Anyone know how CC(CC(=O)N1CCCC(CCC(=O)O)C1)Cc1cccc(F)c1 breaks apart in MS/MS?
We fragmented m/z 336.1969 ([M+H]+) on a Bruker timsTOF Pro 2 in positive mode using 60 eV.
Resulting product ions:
109.0451 (999) 96.0811 (797) 140.1076 (130) 146.0532 (89) 83.0292 (77) 81.0573 (49) 80.0493 (30) 161.0769 (29) 112.1124 (28) 79.0541 (21)
